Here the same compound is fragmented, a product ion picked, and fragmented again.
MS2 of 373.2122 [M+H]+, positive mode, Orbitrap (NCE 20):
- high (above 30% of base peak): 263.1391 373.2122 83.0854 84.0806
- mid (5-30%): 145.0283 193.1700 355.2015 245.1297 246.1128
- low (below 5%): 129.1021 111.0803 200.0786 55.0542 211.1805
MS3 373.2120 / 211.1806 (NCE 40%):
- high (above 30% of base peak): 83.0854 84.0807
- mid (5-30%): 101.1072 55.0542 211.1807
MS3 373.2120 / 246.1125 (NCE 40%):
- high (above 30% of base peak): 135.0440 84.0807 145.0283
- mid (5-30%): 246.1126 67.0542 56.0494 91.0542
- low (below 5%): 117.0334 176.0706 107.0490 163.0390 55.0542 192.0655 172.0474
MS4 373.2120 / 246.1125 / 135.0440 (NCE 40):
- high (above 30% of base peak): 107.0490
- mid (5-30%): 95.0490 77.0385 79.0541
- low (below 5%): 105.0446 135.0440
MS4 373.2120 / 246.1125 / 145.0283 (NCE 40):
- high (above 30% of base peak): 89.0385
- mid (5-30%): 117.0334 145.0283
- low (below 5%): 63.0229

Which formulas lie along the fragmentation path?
C21H29N2O4+, minus C9H6O3 gives C12H23N2O+
C21H29N2O4+, minus C7H13NO gives C14H16NO3+, minus C6H9NO gives C8H7O2+
C21H29N2O4+, minus C7H13NO gives C14H16NO3+, minus C5H11NO gives C9H5O2+
Question: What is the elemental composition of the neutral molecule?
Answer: C21H28N2O4
Question: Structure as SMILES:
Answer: O=C(O)c1ccc(CC(=O)N2CCC(NC(=O)C3CCCCC3)CC2)cc1
